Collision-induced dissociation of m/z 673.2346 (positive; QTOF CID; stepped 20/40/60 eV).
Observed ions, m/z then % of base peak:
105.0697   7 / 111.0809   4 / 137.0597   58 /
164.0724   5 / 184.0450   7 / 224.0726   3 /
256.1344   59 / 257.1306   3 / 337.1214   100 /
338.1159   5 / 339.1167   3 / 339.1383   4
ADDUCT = [2M+H]+
FORMULA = C16H20N2O4S
PRECURSOR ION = C32H41N4O8S2+
FRAGMENTS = 337.1214 C16H21N2O4S+, 256.1344 C16H18NO2+, 137.0597 C8H9O2+
SMILES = Cc1oc(C)c(C(=O)NCc2ccc(CS(N)(=O)=O)cc2)c1C
